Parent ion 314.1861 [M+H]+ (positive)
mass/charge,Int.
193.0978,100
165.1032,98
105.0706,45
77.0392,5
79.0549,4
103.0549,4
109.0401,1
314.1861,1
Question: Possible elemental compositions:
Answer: C18H23N3O2 (-0.6 ppm), C13H23F4N3O (+3.5 ppm), C15H24FN3O3 (-4.3 ppm), C10H24FN5O5 (+8.5 ppm); 25 CHNOPSFCl formulas within 10 ppm
Question: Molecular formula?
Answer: C18H23N3O2
Question: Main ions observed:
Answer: 193.0978 C10H13N2O2+, 165.1032 C9H13N2O+, 105.0706 C8H9+, 103.0549 C8H7+, 79.0549 C6H7+, 77.0392 C6H5+
Question: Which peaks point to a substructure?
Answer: 77.0392 = phenyl
Question: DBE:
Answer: 9
Question: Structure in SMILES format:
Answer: Cc1ccc(CNC(=O)Cn2nc(C(C)(C)C)ccc2=O)cc1
Question: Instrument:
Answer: Bruker timsTOF Pro 2
Question: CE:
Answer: stepped 20/40/60 eV
Question: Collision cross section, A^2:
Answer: 182.9
